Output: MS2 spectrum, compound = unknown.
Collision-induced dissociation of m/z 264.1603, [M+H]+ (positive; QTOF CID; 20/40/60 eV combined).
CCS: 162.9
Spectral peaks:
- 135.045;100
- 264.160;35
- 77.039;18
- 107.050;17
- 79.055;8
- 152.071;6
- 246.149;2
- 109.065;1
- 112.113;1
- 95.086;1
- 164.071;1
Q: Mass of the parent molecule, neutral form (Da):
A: 263.1521
Q: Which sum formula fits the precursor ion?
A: C15H22NO3+
Q: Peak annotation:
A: 135.045 C8H7O2+, 107.050 C7H7O+, 77.039 C6H5+
Q: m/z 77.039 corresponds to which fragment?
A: C6H5+
Q: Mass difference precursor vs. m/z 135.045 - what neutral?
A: C7H15NO
Q: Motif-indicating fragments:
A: 77.039 = phenyl
Q: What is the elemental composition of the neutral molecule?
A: C15H21NO3
Q: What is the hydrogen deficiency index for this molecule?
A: 6
Q: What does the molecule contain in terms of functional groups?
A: amide, phenol, benzene ring
Q: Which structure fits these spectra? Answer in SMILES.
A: Cc1ccc(C(=O)NCCC2CCCCO2)cc1O
